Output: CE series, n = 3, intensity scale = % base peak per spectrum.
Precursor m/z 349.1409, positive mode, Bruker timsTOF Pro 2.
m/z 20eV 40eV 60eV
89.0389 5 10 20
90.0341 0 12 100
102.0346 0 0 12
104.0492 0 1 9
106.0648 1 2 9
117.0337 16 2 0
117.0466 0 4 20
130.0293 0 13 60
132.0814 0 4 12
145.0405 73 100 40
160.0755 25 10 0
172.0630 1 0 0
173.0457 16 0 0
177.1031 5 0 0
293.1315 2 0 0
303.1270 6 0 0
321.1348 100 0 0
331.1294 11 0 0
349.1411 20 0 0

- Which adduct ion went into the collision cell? [M+H]+
- Formula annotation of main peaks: 331.1294 C18H15N6O+; 173.0457 C8H5N4O+; 160.0755 C10H10NO+; 145.0405 C8H5N2O+; 132.0814 C9H10N+; 130.0293 C8H4NO+; 117.0466 C7H5N2+; 117.0337 C8H5O+
- Elemental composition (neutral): C18H16N6O2
- Proposed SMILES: O=C(NC1CCN(c2ccccc2)C1=O)c1ccc(-c2nnn[nH]2)cc1
